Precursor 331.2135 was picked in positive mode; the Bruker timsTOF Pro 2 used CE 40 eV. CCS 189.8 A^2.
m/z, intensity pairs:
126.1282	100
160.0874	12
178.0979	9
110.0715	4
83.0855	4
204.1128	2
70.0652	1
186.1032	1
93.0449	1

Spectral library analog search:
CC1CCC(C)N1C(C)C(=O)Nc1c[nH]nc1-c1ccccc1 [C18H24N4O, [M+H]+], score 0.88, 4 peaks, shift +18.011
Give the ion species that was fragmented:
[M+H]+
What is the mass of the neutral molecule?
330.2056
Candidate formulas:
C18H26N4O2 (+2.0 ppm), C17H31ClN2O2 (-3.6 ppm), C17H30O6 (+6.0 ppm), C15H27F5N2 (-9.7 ppm); 19 CHNOPSFCl formulas within 10 ppm
Anyone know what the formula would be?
C18H26N4O2
Annotate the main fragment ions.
178.0979 C9H12N3O+, 160.0874 C9H10N3+, 126.1282 C8H16N+
Write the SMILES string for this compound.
CC1CCC(C)N1C(C)C(=O)Nc1ccc(NC(=O)C2CC2)nc1
